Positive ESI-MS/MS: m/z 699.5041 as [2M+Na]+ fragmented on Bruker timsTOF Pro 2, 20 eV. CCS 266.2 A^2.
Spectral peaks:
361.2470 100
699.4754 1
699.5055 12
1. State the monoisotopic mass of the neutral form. 338.2569
2. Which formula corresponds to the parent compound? C19H34N2O3
